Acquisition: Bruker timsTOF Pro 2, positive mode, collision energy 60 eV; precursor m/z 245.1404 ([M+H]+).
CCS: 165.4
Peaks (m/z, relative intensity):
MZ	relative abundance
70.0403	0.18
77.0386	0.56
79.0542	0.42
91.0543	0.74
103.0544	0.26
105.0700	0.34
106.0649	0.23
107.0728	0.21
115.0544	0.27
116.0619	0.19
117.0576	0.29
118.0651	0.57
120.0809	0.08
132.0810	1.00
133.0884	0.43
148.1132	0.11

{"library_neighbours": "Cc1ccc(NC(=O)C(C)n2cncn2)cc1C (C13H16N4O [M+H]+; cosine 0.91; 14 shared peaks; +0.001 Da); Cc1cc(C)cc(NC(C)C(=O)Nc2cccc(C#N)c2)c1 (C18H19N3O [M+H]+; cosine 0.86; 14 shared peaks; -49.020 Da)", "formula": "C13H16N4O", "precursor_ion": "C13H17N4O+", "name": "N-(3,5-dimethylphenyl)-2-(1H-1,2,4-triazol-1-yl)propanamide", "smiles": "n1cncn1C(C)C(=O)Nc1cc(C)cc(C)c1"}
